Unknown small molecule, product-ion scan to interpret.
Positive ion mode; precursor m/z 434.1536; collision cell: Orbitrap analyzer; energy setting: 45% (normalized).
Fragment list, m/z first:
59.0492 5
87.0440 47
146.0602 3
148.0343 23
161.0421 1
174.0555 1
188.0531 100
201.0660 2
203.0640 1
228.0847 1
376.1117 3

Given [M+H]+, one obtains M = 434.1536 - 1.0073 = 433.1463 Da.
formula_candidates=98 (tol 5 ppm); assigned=C24H23N3O3S; error=+0.7 ppm; rdbe=15
Assigned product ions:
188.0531 C11H10NS+, loss of C13H14N2O3
87.0440 C4H7O2+, loss of C20H17N3OS
59.0492 C3H7O+, loss of C21H17N3O2S
Explained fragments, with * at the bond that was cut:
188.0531 *Cc1nc(-c2ccc(C)cc2)cs1
87.0440 *C1OCCCO1
Taken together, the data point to PHT-7.3 (C24H23N3O3S; Cc1ccc(-c2csc(Cn3nc(CC4OCCCO4)c4ccccc4c3=O)n2)cc1).
